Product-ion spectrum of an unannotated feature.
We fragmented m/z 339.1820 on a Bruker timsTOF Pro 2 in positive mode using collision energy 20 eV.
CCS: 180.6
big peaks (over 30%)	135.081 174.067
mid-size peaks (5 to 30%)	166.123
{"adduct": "[M+H]+", "formula": "C19H22N4O2", "smiles": "c1ccccc1-n1nnc(O)c1CN(C)Cc1ccc(OC)c(C)c1", "name": "5-({[(4-methoxy-3-methylphenyl)methyl](methyl)amino}methyl)-1-phenyl-1H-1,2,3-triazol-4-ol"}
